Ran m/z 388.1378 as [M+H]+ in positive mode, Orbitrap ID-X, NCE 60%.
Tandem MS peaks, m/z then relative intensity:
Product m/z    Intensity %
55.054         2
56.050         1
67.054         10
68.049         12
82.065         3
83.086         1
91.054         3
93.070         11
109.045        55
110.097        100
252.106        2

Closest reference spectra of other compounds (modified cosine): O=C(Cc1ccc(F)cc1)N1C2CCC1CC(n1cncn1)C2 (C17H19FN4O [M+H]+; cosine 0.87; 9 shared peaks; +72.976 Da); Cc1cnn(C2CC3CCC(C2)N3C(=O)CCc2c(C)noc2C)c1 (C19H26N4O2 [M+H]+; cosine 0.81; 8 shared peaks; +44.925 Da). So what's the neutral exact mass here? 387.1304. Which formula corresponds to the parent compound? C21H22FNO3S. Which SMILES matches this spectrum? O=C(Cc1ccc(F)cc1)N1C2CCC1CC(S(=O)(=O)c1ccccc1)C2.
